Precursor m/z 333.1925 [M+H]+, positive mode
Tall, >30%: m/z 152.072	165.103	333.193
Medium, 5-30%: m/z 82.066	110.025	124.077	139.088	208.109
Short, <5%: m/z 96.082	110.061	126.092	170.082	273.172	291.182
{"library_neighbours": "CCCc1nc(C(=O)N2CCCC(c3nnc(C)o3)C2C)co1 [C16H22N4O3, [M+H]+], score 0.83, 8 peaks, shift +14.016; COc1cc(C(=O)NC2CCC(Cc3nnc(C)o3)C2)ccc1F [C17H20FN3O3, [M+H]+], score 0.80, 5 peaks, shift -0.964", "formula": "C17H24N4O3", "smiles": "Cc1nnc(C2CCCN(C(=O)c3nc(C(C)C)oc3C)C2C)o1", "instrument": "Bruker timsTOF Pro 2", "collision_energy": "20/40/60 eV combined", "ccs": "179.5"}
